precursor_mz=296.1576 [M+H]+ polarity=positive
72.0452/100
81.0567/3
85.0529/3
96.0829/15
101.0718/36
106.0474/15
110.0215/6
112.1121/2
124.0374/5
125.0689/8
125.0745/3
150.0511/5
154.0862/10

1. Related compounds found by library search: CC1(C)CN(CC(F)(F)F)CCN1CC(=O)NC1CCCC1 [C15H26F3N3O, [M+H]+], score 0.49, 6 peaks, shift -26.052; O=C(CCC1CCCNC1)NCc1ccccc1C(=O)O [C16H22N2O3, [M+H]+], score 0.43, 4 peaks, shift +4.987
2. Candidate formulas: C10H17N9O2 (-0.7 ppm), C12H20F3N3O2 (-1.5 ppm), C14H24ClF2NO (-3.8 ppm), C11H26N3O2PS (+6.7 ppm), C10H19F6N3 (+6.8 ppm); 19 CHNOPSFCl formulas within 10 ppm
3. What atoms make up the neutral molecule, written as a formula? C12H20F3N3O2
4. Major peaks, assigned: 101.0718 C4H9N2O+; 96.0829 C6H10N+; 72.0452 C3H6NO+
5. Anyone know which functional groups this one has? amide, tertiary amine, piperazine, trifluoromethyl
6. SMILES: CC(=O)NCC(=O)N1CCN(CC(F)(F)F)CC1(C)C
7. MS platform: Bruker timsTOF Pro 2
8. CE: 60 eV
9. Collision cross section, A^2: 160.4
